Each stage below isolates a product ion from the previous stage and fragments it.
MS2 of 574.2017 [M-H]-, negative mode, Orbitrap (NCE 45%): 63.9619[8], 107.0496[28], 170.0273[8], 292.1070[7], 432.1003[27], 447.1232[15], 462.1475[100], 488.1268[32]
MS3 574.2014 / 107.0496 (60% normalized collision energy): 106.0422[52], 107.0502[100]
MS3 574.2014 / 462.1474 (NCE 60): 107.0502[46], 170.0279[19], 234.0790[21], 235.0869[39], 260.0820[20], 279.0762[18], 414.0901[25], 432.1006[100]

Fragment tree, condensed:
C31H32N3O6S-, minus C24H25N3O5S gives C7H7O-
{"formula": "C31H33N3O6S", "class": "Benzene and substituted derivatives / Benzenesulfonamides", "smiles": "COc1cc(C(=O)NS(=O)(=O)c2ccccc2C)ccc1Cc1cn(C)c2ccc(NC(=O)OC3CCCC3)cc12", "name": "zafirlukast"}
